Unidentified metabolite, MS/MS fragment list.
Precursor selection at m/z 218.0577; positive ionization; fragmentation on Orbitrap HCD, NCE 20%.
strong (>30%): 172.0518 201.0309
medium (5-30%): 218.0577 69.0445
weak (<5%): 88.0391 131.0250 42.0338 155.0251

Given [M+H]+, one obtains M = 218.0577 - 1.0073 = 217.0504 Da.
We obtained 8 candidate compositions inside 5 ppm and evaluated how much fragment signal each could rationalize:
C8H12NO4P +0.1 ppm, 96%
C7H14ClF2NS +0.3 ppm, 33%
C9H12ClNO3 -0.7 ppm, 95%
C7H8FN3O4 +2.5 ppm, 100%
C5H10F3N3OS +3.5 ppm, 36%
m/z 69.0445 fits C7H8FN3O4 (as C3H5N2+) and rules out C8H12NO4P.
Given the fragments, C7H8FN3O4 is the most plausible formula (+2.5 ppm; RDBE 5).
Fragment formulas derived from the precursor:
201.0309 C7H6FN2O4+, loss of ammonia (H3N)
172.0518 C6H7FN3O2+, loss of formic acid (or H2O + CO) (CH2O2)
88.0391 C3H6NO2+, loss of C4H3FN2O2
69.0445 C3H5N2+, loss of C4H4FNO4
Proposed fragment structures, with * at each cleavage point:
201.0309 *C(Cn1cc(F)c(=O)[nH]c1=O)C(=O)O
172.0518 *C(N)Cn1cc(F)c(=O)[nH]c1=O
88.0391 *CC(N)C(=O)O
So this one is (S)-(-)-5-fluorowillardiine, C7H8FN3O4, with SMILES NC(Cn1cc(F)c(=O)[nH]c1=O)C(=O)O.
Chemical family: Carboxylic acids and derivatives / Amino acids, peptides, and analogues
